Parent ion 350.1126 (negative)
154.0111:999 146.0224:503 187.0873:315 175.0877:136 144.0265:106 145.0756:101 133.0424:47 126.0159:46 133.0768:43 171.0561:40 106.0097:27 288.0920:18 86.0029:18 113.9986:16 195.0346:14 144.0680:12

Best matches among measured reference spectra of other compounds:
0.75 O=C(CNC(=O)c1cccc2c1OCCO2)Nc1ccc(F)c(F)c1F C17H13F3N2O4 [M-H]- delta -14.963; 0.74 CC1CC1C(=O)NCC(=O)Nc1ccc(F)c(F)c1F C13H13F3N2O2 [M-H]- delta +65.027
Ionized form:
[M-H]-
Neutral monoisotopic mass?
351.1195
Anyone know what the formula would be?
C17H16F3N3O2
MS2 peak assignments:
187.0873 C11H11N2O-, 175.0877 C10H11N2O-, 171.0561 C10H7N2O-, 154.0111 C7H2F2NO-, 146.0224 C6H3F3N-, 145.0756 C9H9N2-, 133.0768 C8H9N2-, 126.0159 C6H2F2N-
Functional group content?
amide; aniline nitrogen; benzene ring; aryl fluoride
Proposed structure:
c1cc(NC(=O)C(C)Nc2cccc(NC(C)=O)c2)c(F)c(F)c1F
Which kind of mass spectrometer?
Bruker timsTOF Pro 2
Energy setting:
40 eV
CCS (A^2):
185.9
